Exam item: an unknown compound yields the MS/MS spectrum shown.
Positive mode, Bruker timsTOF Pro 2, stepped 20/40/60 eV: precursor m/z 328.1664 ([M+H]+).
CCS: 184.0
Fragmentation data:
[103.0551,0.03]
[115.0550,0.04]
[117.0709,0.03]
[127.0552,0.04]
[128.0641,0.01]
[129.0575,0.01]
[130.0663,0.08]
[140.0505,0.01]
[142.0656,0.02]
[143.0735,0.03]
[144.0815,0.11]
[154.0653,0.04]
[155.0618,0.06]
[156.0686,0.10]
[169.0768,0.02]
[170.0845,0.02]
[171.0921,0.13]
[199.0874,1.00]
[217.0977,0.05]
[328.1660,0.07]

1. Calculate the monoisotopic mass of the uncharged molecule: 327.1583
2. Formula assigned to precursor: C18H22N3O3+
3. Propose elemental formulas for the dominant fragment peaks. 199.0874 C12H11N2O+; 171.0921 C11H11N2+; 144.0815 C10H10N+
4. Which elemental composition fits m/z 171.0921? C11H11N2+
5. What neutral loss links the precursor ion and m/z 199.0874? C6H11NO2
6. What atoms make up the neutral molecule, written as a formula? C18H21N3O3
7. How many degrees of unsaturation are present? 10
8. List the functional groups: carboxylic acid, amide, benzene ring, pyrazole
9. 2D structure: N(C(=O)c1ccc(C)c(-c2cnn(C)c2)c1)C1CCC(C(=O)O)C1
